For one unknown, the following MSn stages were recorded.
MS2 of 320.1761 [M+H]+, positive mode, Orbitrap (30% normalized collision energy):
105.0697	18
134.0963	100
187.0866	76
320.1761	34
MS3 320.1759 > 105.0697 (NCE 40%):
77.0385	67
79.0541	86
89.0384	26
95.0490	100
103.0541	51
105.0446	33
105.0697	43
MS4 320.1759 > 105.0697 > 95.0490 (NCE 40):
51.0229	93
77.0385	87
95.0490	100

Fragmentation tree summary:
C20H22N3O+ -(C12H13N3O)-> C8H9+
{"formula": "C20H21N3O", "smiles": "Cn1c(C2CC(=O)N(CCc3ccccc3)C2)nc2ccccc21"}
